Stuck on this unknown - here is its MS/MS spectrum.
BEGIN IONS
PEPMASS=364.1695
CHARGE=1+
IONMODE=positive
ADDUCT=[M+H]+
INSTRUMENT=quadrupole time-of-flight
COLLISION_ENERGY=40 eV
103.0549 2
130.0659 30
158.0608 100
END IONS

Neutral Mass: 363.1617
Formula: C18H25N3O3S
Groups: amide; sulfonamide; benzene ring; indole; piperidine
Name: N-methyl-N-[1-(1-methyl-1H-indole-4-carbonyl)piperidin-4-yl]ethane-1-sulfonamide
Smiles: CCS(=O)(=O)N(C)C1CCN(C(=O)c2cccc3c2ccn3C)CC1
